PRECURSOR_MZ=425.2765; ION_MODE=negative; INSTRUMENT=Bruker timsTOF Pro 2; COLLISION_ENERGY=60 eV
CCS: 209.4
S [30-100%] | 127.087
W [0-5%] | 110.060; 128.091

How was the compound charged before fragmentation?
[M+HCOO]-
Possible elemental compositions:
C20H36N4O3 (-1.2 ppm), C13H33FN10O2 (+2.9 ppm), C20H39ClF2N2 (+3.5 ppm), C17H37FN4O4 (-4.2 ppm), C23H40O2S (+8.9 ppm); 20 CHNOPSFCl formulas within 10 ppm
Which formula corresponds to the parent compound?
C20H36N4O3
Interpreted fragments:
127.087 C6H11N2O-; 110.060 C6H8NO-
Which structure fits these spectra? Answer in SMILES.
CC1(C)CN(C2(CNC(=O)NCCNC(=O)C3CC3)CCCCC2)CCO1
